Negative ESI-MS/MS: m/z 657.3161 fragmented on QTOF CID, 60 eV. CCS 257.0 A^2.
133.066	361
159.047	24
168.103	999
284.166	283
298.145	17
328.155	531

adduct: [2M-H]-
formula: C19H23NO4
smiles: C1CC(C(=O)N2CC3CCCCC3(C(=O)O)C2)c2ccccc2O1
name: rac-(3aR,7aR)-2-(3,4-dihydro-2H-1-benzopyran-4-carbonyl)-octahydro-1H-isoindole-3a-carboxylic acid
